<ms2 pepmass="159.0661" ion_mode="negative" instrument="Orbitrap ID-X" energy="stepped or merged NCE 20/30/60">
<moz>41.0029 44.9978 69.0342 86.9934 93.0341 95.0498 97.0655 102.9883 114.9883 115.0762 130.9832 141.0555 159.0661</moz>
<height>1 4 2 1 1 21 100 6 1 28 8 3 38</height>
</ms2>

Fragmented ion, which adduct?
[M-H]-
Assigned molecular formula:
C7H12O4
What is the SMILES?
O=C(O)CCCCCC(=O)O
Library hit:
pimelic acid
Organism(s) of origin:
Caenorhabditis elegans
